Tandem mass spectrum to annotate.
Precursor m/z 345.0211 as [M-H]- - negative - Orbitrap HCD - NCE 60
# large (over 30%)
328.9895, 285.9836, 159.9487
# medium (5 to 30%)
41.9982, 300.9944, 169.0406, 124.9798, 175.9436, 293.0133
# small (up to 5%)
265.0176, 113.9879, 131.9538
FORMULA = C17H12Cl2N2O2
GROUPS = amide; methoxy; benzene ring; pyridine; aryl chloride
SMILES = c1ccc2ncccc2c1NC(=O)c1cc(Cl)c(OC)c(Cl)c1
